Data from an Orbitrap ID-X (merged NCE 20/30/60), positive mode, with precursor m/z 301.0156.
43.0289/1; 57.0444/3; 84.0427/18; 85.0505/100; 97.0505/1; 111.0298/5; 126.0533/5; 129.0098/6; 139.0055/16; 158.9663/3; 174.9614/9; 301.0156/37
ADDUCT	[M+H]+
FORMULA	C10H9ClN4O3S
RDBE	8
SMILES	O=C(CS(=O)(=O)c1ccc(Cl)cc1)Nc1ncn[nH]1
